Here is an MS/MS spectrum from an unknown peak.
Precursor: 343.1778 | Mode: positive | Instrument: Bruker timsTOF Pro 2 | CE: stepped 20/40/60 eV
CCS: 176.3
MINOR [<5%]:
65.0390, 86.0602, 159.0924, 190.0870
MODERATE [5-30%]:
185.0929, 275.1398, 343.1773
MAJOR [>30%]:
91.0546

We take [M+H]+, so the intact neutral weighs 343.1778 - 1.0073 = 342.1705 Da.
Taking C18H22N4O3 from the 46 candidates at 10 ppm (+3.9 ppm error, RDBE 10).
Peak-by-peak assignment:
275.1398 C15H19N2O3+, loss of C3H4N2
190.0870 C11H12NO2+, loss of C7H11N3O
185.0929 C8H13N2O3+, loss of C10H10N2
159.0924 C10H11N2+, loss of C8H12N2O3
91.0546 C7H7+, loss of C11H16N4O3; benzyl/tropylium
Fragment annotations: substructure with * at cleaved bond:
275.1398 *CC(C)NC(=O)C1COCC(=O)N1Cc1ccccc1
190.0870 *C1COCC(=O)N1Cc1ccccc1
91.0546 *Cc1ccccc1
These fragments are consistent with 4-benzyl-5-oxo-N-[1-(1H-pyrazol-1-yl)propan-2-yl]morpholine-3-carboxamide, C18H22N4O3 (CC(Cn1cccn1)NC(=O)C1COCC(=O)N1Cc1ccccc1).
